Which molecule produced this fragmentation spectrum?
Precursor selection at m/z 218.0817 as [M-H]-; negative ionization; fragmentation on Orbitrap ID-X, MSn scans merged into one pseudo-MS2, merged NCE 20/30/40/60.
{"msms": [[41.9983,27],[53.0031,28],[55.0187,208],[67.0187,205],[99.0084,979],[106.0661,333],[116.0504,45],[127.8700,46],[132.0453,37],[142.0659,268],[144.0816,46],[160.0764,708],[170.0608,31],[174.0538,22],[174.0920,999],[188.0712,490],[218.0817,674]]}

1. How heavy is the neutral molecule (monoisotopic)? 219.0895
2. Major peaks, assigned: 188.0712 C11H10NO2-; 174.0920 C11H12NO-; 160.0764 C10H10NO-; 106.0661 C7H8N-; 99.0084 C4H3O3-
3. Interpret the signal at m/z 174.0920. C11H12NO-
4. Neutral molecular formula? C12H13NO3
5. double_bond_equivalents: 7
6. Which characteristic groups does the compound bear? carboxylic acid, lactam, benzene ring
7. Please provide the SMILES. Cc1ccccc1N1CC(C(=O)O)CC1=O
